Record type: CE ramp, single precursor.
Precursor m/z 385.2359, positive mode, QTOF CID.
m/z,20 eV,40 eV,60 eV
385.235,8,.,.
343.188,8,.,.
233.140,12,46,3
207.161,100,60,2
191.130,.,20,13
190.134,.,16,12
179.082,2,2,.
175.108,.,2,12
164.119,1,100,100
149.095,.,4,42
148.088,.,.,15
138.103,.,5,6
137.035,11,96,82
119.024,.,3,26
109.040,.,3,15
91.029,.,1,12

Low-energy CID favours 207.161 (C11H19N4+), whereas high-energy CID favours 164.119 (C9H14N3+).
{"adduct": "[M+H]+", "fragments": "233.140 C12H17N4O+; 207.161 C11H19N4+; 191.130 C10H15N4+; 190.134 C11H16N3+; 164.119 C9H14N3+; 148.088 C8H10N3+; 137.035 C6H5N2O2+; 119.024 C6H3N2O+", "formula": "C20H28N6O2", "smiles": "CC(C)Oc1ncccc1NC(=O)N1CCN(c2nccc(C(C)C)n2)CC1"}
